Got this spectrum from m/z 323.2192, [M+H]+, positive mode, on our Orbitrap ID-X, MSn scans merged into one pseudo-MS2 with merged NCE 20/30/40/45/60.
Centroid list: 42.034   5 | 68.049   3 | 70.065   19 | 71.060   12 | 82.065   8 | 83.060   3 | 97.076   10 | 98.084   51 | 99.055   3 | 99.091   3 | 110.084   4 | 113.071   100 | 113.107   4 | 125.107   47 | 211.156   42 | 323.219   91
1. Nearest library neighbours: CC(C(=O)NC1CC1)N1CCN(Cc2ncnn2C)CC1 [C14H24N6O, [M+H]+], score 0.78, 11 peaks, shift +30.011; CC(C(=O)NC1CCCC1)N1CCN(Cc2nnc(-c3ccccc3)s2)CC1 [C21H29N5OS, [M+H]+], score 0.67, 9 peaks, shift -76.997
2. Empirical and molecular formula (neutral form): C15H26N6O2
3. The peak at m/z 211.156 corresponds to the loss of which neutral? C5H8N2O
4. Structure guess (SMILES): CC(C)c1nc(CN2CCN(CCN3CCNC3=O)CC2)no1
